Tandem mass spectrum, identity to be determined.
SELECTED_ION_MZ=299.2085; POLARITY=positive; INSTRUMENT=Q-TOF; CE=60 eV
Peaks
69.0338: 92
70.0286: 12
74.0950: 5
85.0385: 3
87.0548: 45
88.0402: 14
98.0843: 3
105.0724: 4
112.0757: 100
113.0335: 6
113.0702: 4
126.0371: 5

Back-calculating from [M+H]+, 299.2085 - 1.0073 yields a neutral mass of 298.2012 Da.
Searched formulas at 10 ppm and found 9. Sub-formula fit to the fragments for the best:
C14H26N4O3 +2.5 ppm, 95%
C12H23FN8 -5.9 ppm, 57%
C8H27N8O2P +5.9 ppm, 21%
C9H24F2N8O -9.7 ppm, 18%
The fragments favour C14H26N4O3 (+2.5 ppm; RDBE 4).
Fragment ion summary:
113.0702 C5H9N2O+, loss of C9H18N2O2
113.0335 C4H5N2O2+, loss of C10H22N2O
112.0757 C6H10NO+, loss of C8H17N3O2
87.0548 C3H7N2O+, loss of C11H20N2O2
74.0950 C4H12N+, loss of C10H15N3O3
70.0286 C3H4NO+, loss of C11H23N3O2
69.0338 C4H5O+, loss of C10H22N4O2
Here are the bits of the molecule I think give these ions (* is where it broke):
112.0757 *CCNC(=O)C1CC1
74.0950 *NC(C)CC
69.0338 *C(=O)C1CC1
These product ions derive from CCC(C)NC(=O)C(C)NC(=O)NCCNC(=O)C1CC1, molecular formula C14H26N4O3.
